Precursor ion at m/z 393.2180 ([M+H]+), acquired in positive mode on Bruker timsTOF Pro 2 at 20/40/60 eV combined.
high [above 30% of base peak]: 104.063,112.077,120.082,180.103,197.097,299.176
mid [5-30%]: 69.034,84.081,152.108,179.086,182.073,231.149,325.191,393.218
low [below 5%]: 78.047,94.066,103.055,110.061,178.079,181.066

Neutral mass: 392.2100
What's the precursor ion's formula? C24H29N2O3+
Key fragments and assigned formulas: 299.176 C18H23N2O2+; 197.097 C14H13O+; 180.103 C10H14NO2+; 152.108 C9H14NO+; 120.082 C8H10N+; 112.077 C6H10NO+; 104.063 C8H8+; 84.081 C5H10N+
Neutral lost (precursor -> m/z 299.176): C6H6O
Structurally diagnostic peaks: 84.081 = tetrahydropyridinium (piperidine type)
State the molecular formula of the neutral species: C24H28N2O3
Identify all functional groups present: amide; benzene ring; piperidine
Please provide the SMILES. O=C(NCc1ccc(COc2ccccc2)cc1)C1CCN(C(=O)C2CC2)CC1
